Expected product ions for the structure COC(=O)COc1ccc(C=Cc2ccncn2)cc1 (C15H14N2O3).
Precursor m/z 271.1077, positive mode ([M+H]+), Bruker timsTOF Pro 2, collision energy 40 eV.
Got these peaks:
Product m/z	Relative	annotation
117.058	0.06
142.066	0.04
143.073	0.35
169.077	1.00	C11H9N2+
181.077	0.04	C12H9N2+
197.072	0.30	C12H9N2O+
198.079	0.52	C12H10N2O+
211.087	0.04	C13H11N2O+
